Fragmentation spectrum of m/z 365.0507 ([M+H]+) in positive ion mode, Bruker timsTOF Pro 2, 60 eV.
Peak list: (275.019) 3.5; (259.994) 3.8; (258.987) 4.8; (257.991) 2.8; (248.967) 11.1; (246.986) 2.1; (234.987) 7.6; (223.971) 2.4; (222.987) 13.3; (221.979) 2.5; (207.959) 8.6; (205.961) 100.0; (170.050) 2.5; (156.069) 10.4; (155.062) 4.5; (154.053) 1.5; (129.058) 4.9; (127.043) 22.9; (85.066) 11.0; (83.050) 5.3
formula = C16H17BrN2O3
smiles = COC(C(=O)Nc1nccc2cc(Br)ccc12)C1CCOC1
name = N-(6-bromoisoquinolin-1-yl)-2-methoxy-2-(oxolan-3-yl)acetamide
